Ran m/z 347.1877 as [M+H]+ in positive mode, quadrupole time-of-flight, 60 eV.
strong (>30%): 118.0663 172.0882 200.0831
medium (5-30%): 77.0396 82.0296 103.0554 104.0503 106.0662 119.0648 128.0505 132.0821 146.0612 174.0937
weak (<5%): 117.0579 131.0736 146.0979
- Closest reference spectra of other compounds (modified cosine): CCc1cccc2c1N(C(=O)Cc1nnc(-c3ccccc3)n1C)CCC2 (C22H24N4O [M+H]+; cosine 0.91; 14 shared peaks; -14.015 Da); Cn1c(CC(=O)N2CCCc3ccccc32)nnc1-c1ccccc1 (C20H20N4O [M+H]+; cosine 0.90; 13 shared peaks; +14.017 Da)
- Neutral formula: C21H22N4O
- What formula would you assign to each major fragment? 200.0831 C11H10N3O+, 174.0937 C11H12NO+, 172.0882 C10H10N3+, 132.0821 C9H10N+, 128.0505 C9H6N+, 118.0663 C8H8N+, 104.0503 C7H6N+, 77.0396 C6H5+
- Functional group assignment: amide, benzene ring
- SMILES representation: C(=O)(Cc1nnc(-c2ccccc2)n1C)N1CCC(C)c2ccccc21
